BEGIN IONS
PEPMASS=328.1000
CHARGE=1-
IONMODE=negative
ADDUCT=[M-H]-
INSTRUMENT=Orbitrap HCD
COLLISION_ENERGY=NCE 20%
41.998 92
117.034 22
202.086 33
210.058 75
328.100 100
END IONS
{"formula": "C18H19NO3S", "groups": "amide; alcohol; benzene ring; furan; thiophene", "smiles": "O=C(NCCC(CCO)c1cccs1)c1cc2ccccc2o1"}
